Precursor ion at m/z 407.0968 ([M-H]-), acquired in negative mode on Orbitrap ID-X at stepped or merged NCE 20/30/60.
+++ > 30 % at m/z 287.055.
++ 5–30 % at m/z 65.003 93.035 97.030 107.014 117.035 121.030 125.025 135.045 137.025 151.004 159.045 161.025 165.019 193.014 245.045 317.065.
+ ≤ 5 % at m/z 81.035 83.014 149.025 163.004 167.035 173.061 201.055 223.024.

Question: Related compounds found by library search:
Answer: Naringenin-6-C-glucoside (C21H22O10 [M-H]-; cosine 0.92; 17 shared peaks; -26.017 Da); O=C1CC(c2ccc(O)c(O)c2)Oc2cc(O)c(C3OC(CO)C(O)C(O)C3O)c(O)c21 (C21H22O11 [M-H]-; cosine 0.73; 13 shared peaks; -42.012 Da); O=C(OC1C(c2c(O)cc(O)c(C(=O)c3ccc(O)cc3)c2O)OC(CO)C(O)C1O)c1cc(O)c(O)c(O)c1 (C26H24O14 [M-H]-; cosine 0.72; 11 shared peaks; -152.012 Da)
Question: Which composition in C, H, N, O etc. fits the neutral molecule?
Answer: C19H20O10
Question: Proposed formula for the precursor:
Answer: C19H19O10-
Question: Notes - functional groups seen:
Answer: ketone; phenol; alcohol; benzene ring
Question: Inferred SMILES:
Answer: O=C(c1ccc(O)cc1)c1c(O)cc(O)c(C2OC(CO)C(O)C(O)C2O)c1O
Question: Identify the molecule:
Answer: Iriflophenone 3-C-glucoside
Question: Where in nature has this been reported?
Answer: Aquilaria sinensis
